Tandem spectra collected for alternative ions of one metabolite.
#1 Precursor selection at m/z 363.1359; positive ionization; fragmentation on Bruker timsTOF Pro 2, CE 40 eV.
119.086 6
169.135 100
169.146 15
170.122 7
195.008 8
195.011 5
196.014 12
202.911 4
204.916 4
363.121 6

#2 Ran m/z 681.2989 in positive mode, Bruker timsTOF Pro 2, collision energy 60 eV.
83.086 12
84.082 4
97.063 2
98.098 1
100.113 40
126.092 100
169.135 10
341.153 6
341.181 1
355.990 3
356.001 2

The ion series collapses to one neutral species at 340.1467 from 363.1359 as [M+Na]+, 340.1458 from 681.2989 as [2M+H]+.
formula: C16H24N2O4S
fragments: from the [2M+H]+ precursor, 341.153 C16H25N2O4S+; 169.135 C9H17N2O+; 126.092 C7H12NO+; 100.113 C6H14N+; 83.086 C6H11+
smiles: CS(=O)(=O)c1ccc(OCCNC(=O)N2CCC(C)CC2)cc1
